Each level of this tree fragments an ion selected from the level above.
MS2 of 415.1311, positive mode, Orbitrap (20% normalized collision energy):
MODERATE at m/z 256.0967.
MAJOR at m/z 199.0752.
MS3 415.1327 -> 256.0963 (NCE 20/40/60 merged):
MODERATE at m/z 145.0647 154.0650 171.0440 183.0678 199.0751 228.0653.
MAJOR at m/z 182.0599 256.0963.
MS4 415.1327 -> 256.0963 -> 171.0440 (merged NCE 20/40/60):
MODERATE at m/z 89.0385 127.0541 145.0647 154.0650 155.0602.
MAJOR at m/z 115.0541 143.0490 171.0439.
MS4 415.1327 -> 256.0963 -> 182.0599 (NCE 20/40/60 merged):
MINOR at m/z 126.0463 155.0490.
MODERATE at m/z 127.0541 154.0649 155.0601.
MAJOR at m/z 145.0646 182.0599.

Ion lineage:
C21H23N2O5S+ -(C6H9NO2S)-> C15H14NO3+ -(C4H7NO)-> C11H7O2+
C21H23N2O5S+ -(C6H9NO2S)-> C15H14NO3+ -(C3H6O2)-> C12H8NO+
1. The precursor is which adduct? [M+H]+
2. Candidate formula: C21H22N2O5S
3. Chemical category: Organic acids and derivatives > Carboxylic acids and derivatives > Amino acids, peptides, and analogues
4. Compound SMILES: CCOc1ccc2ccccc2c1C(=O)NC1C(=O)N2C1SC(C)(C)C2C(=O)O
5. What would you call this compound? nafcillin
